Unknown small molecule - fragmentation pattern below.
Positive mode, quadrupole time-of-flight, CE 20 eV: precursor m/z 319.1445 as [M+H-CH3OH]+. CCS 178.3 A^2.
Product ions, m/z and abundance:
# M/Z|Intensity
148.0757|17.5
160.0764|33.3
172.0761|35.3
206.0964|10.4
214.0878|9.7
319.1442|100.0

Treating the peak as [M+H-CH3OH]+ leaves a neutral of 319.1445 + 31.0189 = 350.1634 Da.
Candidates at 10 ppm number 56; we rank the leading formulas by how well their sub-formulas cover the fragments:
C21H22N2O3 +1.1 ppm, 100%
C11H20F2N8O3 +2.3 ppm, 100%
C9H25F2N6O4P -2.5 ppm, 100%
C15H23N6O2P +4.1 ppm, 100%
Tie-break: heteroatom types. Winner C21H22N2O3 (+1.1 ppm, RDBE 12); runner-up C11H20F2N8O3 needs more element kinds.
Sub-formulas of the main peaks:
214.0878 C13H12NO2+, loss of C7H7N
172.0761 C11H10NO+, loss of C9H9NO
160.0764 C10H10NO+, loss of C10H9NO
148.0757 C9H10NO+, loss of C11H9NO
Cleavage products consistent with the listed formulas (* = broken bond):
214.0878 *C(=O)CCCc1ncc(-c2ccccc2)o1
172.0761 *CCc1ncc(-c2ccccc2)o1
160.0764 *Cc1ncc(-c2ccccc2)o1
The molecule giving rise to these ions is C(=O)(CCCc1ncc(-c2ccccc2)o1)Nc1ccccc1COC (C21H22N2O3).
